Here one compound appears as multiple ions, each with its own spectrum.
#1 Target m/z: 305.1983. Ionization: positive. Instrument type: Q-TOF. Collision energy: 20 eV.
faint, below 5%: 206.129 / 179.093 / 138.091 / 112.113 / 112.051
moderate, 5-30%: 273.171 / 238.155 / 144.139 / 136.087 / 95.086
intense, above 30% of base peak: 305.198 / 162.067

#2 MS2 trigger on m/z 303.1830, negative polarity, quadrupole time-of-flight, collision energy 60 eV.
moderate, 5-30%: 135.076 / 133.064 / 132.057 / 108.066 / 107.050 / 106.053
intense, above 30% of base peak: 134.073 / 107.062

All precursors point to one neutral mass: 304.1910 from 305.1983 as [M+H]+, 304.1903 from 303.1830 as [M-H]-.
FORMULA	C16H24N4O2
FRAGMENTS	from the [M-H]- precursor, 134.073 C7H8N3-, 132.057 C7H6N3-, 107.062 C6H7N2-, 107.050 C7H7O-, 106.053 C6H6N2-
SMILES	COCCC1(CNC(=O)Nc2cnc(C3CC3)nc2)CCC1
